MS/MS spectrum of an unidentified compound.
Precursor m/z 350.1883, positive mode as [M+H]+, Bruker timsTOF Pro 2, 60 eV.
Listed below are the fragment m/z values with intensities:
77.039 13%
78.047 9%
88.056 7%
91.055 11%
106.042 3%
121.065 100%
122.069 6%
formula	C18H24FN3O3
groups	amide, methoxy, tertiary amine, benzene ring, pyrrolidine
smiles	COc1ccc(CN(C(=O)CN2CC(F)CC2C(N)=O)C2CC2)cc1
